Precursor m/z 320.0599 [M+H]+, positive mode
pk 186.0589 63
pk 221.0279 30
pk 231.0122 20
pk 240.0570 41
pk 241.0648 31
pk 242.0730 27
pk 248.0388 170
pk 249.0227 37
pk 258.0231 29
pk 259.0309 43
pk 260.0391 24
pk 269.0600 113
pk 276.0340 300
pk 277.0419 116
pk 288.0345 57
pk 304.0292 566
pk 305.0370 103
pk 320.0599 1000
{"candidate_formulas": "C8H10F5N5OS (0.0 ppm), C10H8F3N5O4 (-0.7 ppm), C15H11ClFN3O2 (+0.8 ppm), C8H19ClN3O4PS (+1.2 ppm); 35 CHNOPSFCl formulas within 5 ppm", "formula": "C15H11ClFN3O2", "class": "Organoheterocyclic compounds > Diazanaphthalenes > Benzodiazines", "smiles": "COc1cc2ncnc(Nc3ccc(F)c(Cl)c3)c2cc1O", "instrument": "Orbitrap ID-X, MSn scans merged into one pseudo-MS2", "collision_energy": "stepped or merged NCE 20/40/60"}
